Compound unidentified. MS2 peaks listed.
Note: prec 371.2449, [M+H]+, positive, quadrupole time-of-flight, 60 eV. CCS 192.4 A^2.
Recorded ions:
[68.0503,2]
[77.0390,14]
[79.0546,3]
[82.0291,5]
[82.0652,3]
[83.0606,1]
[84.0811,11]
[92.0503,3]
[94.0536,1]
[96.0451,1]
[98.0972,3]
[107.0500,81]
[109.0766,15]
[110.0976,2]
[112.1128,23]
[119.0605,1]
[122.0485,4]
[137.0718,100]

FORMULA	C21H30N4O2
SMILES	N1(CC)CCCC1CN(Cc1ccc(O)cc1)C(=O)c1cn(C)nc1CC
